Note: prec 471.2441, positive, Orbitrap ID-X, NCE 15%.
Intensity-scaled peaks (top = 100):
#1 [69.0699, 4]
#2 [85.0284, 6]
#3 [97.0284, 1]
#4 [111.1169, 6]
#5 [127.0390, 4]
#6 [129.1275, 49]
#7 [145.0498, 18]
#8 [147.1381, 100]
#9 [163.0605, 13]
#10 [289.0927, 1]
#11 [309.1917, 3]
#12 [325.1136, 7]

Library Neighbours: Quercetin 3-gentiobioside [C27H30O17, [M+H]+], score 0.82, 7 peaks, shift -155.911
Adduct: [M+H]+
Formula: C20H38O12
Fragments: 147.1381 C8H19O2+; 145.0498 C6H9O4+; 129.1275 C8H17O+
Groups: alcohol; glycoside
Smiles: CC(C)CCC(O)CCOC1OC(CO)C(O)C(O)C1OC1OC(CO)C(O)C(O)C1O
